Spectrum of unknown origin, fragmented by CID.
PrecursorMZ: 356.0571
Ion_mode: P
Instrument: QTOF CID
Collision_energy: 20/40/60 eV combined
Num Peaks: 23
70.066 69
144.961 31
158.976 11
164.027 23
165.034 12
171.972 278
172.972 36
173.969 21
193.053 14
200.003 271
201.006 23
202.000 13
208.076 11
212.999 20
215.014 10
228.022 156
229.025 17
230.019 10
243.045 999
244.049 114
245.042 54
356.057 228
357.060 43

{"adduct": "[M+H]+", "neutral_mass": "355.0490", "precursor_ion": "C15H16Cl2N3O3+", "fragments": "243.045 C11H13Cl2N2+, 200.003 C9H8Cl2N+, 171.972 C7H4Cl2N+, 144.961 C6H3Cl2+, 70.066 C4H8N+", "formula": "C15H15Cl2N3O3", "rdbe": "9", "groups": "carboxylic acid; tertiary amine; aniline nitrogen; benzene ring; piperazine; aryl chloride", "smiles": "O=C(O)c1coc(CN2CCN(c3ccc(Cl)cc3Cl)CC2)n1"}
